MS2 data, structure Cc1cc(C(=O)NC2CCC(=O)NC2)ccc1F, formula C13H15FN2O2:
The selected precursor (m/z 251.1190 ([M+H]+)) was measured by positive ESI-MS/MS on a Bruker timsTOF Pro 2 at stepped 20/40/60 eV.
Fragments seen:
high (above 30% of base peak) | 109.046,137.041
mid (5-30%) | 83.030,234.093,251.120
low (below 5%) | 99.045
